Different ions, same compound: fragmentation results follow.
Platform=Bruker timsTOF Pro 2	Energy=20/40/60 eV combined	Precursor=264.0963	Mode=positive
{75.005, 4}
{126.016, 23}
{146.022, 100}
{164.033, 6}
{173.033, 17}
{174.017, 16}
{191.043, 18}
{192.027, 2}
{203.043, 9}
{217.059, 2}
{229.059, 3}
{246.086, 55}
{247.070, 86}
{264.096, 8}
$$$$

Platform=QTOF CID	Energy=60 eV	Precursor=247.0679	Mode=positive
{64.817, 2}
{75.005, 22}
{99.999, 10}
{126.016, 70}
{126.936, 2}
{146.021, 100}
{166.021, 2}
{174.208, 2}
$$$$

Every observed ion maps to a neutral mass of 263.0890 from 264.0963 as [M+H]+, 263.0872 from 247.0679 as [M+H-NH3]+.
What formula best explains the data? C10H12F3N3O2. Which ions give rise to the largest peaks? from the [M+H-NH3]+ precursor, 146.021 C6H3F3N+. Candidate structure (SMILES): NC(CO)CNC(=O)c1ccc(C(F)(F)F)cn1. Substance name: N-(2-amino-3-hydroxypropyl)-5-(trifluoromethyl)pyridine-2-carboxamide.
